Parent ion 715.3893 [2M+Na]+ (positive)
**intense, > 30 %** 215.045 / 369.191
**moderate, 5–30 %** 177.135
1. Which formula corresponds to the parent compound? C18H26N4O3
2. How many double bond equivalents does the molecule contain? 8
3. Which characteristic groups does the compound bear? ester, methoxy, tertiary amine, urea, pyridine, pyrrolidine
4. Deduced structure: CCN1CCC2CCC(C1)N2C(=O)Nc1cccc(CC(=O)OC)n1
5. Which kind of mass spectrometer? Bruker timsTOF Pro 2
6. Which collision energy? 40 eV
7. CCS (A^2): 257.6
